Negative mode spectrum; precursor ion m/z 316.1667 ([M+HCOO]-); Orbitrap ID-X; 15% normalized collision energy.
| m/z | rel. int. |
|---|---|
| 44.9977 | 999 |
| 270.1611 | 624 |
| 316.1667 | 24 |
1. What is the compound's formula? C16H21N3O
2. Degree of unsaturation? 8
3. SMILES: c1ncc2ccc(C(=O)NC3CCC(C)(C)CC3)cn12
